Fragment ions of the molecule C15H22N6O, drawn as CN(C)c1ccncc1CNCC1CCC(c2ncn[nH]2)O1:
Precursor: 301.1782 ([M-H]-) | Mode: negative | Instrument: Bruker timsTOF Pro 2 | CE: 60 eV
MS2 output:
strong (>30%): 108.0568
medium (5-30%): 107.0485 94.0407
weak (<5%): 96.0201
